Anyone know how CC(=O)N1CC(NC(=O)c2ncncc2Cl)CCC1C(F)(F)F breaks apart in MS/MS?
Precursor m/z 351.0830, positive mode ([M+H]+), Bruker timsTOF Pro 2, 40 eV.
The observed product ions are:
**> 30 %** 152.069
**5–30 %** 132.062
